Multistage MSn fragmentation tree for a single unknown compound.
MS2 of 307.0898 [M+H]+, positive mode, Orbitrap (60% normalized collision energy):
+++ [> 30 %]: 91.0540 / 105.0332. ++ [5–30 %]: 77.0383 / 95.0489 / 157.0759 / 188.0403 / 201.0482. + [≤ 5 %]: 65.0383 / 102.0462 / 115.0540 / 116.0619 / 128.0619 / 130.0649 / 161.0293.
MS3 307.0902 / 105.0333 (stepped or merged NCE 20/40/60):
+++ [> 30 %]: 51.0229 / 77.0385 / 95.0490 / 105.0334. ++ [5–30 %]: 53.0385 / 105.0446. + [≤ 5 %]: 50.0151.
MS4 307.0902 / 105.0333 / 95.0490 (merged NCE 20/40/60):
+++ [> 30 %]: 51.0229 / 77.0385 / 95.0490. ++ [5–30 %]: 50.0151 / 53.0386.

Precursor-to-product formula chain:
C18H15N2OS+, minus C11H10N2S gives C7H5O+
Question: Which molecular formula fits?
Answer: C18H14N2OS
Question: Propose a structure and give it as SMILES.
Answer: O=C(CSc1ccc(-c2ccccc2)nn1)c1ccccc1
